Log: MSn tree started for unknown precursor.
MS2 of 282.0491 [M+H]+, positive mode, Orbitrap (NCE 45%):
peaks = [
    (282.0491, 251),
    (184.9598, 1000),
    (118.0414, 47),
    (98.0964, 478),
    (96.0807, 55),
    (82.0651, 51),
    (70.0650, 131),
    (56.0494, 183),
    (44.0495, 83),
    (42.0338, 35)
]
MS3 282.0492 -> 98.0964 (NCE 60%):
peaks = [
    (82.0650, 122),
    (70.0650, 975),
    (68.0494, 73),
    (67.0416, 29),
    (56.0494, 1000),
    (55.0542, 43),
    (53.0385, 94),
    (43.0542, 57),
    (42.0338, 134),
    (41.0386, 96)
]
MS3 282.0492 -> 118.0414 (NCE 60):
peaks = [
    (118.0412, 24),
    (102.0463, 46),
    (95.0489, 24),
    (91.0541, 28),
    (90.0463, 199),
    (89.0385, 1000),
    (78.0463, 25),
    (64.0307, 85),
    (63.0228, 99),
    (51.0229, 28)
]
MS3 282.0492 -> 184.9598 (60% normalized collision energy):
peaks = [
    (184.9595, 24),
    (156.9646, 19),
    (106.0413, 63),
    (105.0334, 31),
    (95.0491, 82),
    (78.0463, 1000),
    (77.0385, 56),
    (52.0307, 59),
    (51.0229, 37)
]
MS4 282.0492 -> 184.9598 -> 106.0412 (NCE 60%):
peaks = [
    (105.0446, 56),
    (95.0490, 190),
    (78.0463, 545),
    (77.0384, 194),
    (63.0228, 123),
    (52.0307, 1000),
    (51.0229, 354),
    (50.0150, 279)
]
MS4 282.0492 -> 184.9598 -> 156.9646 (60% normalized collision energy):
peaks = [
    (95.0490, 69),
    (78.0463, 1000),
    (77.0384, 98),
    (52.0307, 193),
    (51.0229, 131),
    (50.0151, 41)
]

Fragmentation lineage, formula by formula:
C13H17BrNO+ -(C7H5BrO)-> C6H12N+
C13H17BrNO+ -(C5H11BrN)-> C8H6O+
C13H17BrNO+ -(C6H11N)-> C7H6BrO+ -(Br)-> C7H6O+
C13H17BrNO+ -(C6H11N)-> C7H6BrO+ -(CO)-> C6H6Br+
1. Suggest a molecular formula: C13H16BrNO
2. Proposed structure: Brc1ccc2c(c1)CCC1(CCNCC1)O2
